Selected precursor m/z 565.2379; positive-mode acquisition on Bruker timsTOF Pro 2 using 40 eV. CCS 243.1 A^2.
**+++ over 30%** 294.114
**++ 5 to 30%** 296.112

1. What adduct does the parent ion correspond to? [2M+Na]+
2. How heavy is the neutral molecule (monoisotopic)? 271.1242
3. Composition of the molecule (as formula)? C13H21NO3S
4. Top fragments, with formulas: 294.114 C13H21NNaO3S+
